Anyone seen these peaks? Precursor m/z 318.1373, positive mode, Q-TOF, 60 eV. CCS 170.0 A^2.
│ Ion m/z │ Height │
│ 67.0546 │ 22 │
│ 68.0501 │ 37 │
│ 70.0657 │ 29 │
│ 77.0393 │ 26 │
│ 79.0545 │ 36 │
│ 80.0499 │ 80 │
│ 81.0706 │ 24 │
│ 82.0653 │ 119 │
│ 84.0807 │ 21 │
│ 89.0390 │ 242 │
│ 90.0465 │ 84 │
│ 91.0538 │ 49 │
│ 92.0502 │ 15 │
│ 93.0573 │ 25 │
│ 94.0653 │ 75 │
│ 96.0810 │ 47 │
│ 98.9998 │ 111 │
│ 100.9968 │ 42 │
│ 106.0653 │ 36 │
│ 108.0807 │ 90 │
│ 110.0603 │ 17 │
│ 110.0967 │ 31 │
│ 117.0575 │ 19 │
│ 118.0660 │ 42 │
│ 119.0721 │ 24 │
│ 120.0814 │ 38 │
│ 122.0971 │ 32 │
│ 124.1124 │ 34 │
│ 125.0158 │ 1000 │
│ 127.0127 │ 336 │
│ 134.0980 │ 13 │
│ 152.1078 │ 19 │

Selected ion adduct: [M+H]+. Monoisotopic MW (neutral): 317.1295. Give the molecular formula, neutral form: C17H20ClN3O. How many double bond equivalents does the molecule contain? 9. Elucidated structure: Clc1ccc(Cc2noc(C3CCN(C4CC4)CC3)n2)cc1. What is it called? 4-{3-[(4-chlorophenyl)methyl]-1,2,4-oxadiazol-5-yl}-1-cyclopropylpiperidine.
